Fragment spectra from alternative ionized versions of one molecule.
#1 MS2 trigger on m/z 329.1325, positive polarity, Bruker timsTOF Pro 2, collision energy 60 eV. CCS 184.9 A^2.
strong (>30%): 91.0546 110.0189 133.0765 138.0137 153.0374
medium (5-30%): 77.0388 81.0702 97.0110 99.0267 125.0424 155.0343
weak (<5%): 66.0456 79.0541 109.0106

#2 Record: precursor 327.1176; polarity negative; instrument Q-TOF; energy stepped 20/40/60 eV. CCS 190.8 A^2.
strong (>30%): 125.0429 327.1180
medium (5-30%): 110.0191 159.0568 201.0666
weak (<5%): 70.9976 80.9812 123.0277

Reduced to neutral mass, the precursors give 328.1252 from 329.1325 as [M+H]+, 328.1249 from 327.1176 as [M-H]-.
formula: C18H20N2O2S
fragments: from the [M-H]- precursor, 201.0666 C11H9N2O2-, 159.0568 C9H7N2O-, 125.0429 C7H9S-, 110.0191 C6H6S-
smiles: CCc1sc(C(=O)Nc2ccc3c(c2)CCN3C(C)=O)cc1C
